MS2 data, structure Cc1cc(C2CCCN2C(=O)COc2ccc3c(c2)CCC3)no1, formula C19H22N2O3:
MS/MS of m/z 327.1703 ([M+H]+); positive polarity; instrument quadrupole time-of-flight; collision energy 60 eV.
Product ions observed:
70.0651 132
77.0383 47
79.0543 40
80.0493 37
82.0651 60
83.0722 54
91.0542 849
93.0574 108
94.0650 83
95.0621 74
106.0653 52
115.0545 999
117.0703 785
119.0859 150
122.0603 80
123.0682 73
134.0605 48
136.0760 49
147.0808 69
151.0867 72
CCS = 182.9
